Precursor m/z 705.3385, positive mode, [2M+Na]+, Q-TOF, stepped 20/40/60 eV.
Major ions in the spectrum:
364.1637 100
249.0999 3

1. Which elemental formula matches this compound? C19H23N3O3
2. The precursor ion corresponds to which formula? C38H46N6NaO6+
3. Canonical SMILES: CC(C)C(NC(=O)c1nccc2ccccc12)C(=O)N1CCOCC1
